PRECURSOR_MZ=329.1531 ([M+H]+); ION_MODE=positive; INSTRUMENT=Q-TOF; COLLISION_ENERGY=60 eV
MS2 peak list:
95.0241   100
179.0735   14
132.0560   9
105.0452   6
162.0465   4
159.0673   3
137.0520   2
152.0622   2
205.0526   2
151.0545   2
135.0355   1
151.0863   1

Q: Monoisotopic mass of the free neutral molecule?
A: 328.1448
Q: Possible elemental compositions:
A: C23H20O2 (-1.5 ppm), C16H17FN6O (+3.2 ppm), C17H25ClO4 (+5.1 ppm); 50 CHNOPSFCl formulas within 10 ppm
Q: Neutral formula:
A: C16H17FN6O
Q: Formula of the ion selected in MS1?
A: C16H18FN6O+
Q: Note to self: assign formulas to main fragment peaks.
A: 179.0735 C8H8FN4+, 162.0465 C8H5FN3+, 132.0560 C7H6N3+, 105.0452 C6H5N2+, 95.0241 C4H3N2O+
Q: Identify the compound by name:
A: N-[4-fluoro-3-(1H-1,2,4-triazol-3-yl)phenyl]-1-(2-methylpropyl)-1H-pyrazole-4-carboxamide
Q: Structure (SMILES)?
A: CC(C)Cn1cc(C(=O)Nc2ccc(F)c(-c3nc[nH]n3)c2)cn1
